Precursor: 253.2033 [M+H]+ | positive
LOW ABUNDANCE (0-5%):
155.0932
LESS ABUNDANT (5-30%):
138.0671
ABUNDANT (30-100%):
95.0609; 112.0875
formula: C13H24N4O
smiles: CCC(CC)(CC)NC(=O)NCc1nccn1C
instrument: Bruker timsTOF Pro 2
collision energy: stepped 20/40/60 eV
